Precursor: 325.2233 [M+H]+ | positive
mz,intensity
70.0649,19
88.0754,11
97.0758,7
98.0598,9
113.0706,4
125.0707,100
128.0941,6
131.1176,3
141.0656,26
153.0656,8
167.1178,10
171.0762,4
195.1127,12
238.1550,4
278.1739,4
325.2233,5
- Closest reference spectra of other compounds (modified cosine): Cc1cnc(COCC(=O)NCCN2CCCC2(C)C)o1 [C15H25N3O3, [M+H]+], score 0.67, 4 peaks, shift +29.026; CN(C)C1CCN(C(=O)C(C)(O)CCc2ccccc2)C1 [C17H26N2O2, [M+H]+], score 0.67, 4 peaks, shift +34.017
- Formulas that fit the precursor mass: C14H30F2N4S (+0.3 ppm), C16H28N4O3 (-0.4 ppm), C11H29ClN8O (+2.3 ppm), C10H29N8O2P (+2.8 ppm), C15H32O7 (+3.8 ppm); 8 CHNOPSFCl formulas within 5 ppm
- Empirical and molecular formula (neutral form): C16H28N4O3
- Write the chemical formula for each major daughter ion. 141.0656 C6H9N2O2+; 125.0707 C6H9N2O+; 70.0649 C4H8N+
- Class-specific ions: 70.0649 = pyrrolinium (proline/pyrrolidine immonium)
- Write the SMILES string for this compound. O=C1C2CCCN2C(=O)N1CCCCN1CCN(CCO)CC1
- Instrument: Orbitrap ID-X
- Collision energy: NCE 60
